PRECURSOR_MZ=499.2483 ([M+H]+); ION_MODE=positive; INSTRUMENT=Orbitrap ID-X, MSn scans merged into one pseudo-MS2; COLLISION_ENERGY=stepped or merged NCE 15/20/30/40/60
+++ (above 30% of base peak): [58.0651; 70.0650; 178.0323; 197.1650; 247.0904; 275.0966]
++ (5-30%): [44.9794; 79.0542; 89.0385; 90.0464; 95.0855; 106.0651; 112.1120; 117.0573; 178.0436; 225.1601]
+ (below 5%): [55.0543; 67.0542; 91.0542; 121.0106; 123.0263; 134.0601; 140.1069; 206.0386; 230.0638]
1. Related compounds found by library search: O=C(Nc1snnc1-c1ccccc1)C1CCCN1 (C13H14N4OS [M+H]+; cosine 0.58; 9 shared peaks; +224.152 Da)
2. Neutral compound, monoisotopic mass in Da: 498.2413
3. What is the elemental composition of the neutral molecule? C25H34N6O3S
4. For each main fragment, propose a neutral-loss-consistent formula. 275.0966 C13H15N4OS+; 197.1650 C11H21N2O+; 117.0573 C8H7N+; 70.0650 C4H8N+; 58.0651 C3H8N+
5. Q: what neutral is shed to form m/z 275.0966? C12H20N2O2
6. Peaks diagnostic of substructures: 70.0650 = pyrrolinium (proline/pyrrolidine immonium)
7. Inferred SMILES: CNC(C)C(=O)NC(C(=O)N1CCCC1C(=O)Nc1snnc1-c1ccccc1)C1CCCCC1
